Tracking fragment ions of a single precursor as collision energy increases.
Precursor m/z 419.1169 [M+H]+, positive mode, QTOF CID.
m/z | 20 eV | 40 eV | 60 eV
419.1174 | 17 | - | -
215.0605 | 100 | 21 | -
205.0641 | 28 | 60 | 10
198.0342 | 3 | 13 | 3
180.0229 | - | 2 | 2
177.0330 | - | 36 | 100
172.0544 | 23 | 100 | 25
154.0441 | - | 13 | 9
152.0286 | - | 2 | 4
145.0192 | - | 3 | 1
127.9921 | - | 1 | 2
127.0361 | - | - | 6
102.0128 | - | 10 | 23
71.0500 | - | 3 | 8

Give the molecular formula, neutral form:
C17H18F4N4O2S
Known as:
1-{2-[4-fluoro-3-(trifluoromethyl)phenyl]propan-2-yl}-3-[5-(oxolan-2-yl)-1,3,4-thiadiazol-2-yl]urea
Annotated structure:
CC(C)(NC(=O)Nc1nnc(C2CCCO2)s1)c1ccc(F)c(C(F)(F)F)c1
